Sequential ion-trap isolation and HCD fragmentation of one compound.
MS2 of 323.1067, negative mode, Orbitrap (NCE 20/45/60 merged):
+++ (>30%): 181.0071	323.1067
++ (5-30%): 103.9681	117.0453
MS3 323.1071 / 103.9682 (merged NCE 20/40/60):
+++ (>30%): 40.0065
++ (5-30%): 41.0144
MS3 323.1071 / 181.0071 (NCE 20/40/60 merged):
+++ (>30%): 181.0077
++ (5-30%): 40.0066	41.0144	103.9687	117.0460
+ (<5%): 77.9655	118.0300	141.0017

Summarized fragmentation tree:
C15H19N2O4S-, minus C8H14O2 gives C7H5N2O2S-
Which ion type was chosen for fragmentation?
[M-H]-
Identify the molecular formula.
C15H20N2O4S
Structure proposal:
CC(C)(C)CC(CC(=O)O)NS(=O)(=O)c1ccccc1C#N
